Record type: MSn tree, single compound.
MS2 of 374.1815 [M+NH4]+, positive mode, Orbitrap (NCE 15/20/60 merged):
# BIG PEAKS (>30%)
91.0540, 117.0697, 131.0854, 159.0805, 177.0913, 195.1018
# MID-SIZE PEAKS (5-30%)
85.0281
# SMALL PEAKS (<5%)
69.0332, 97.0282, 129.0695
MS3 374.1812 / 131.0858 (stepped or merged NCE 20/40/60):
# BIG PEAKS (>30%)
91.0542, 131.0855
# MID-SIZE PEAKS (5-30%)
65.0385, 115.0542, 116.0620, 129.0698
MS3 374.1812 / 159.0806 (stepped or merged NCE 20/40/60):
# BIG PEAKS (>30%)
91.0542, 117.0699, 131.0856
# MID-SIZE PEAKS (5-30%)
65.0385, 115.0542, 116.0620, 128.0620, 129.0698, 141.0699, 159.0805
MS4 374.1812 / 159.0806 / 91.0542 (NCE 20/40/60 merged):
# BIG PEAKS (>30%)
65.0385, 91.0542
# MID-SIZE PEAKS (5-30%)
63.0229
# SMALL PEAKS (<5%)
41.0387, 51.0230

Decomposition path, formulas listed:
C17H28NO8+, minus C7H17NO8 gives C10H11+
C17H28NO8+, minus C6H17NO7 gives C11H11O+, minus C4H4O gives C7H7+
1. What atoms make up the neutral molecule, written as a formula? C17H24O8
2. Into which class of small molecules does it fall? Fatty acyl glycosides
3. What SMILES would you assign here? O=C(O)CC(CCc1ccccc1)OC1OC(CO)C(O)C(O)C1O
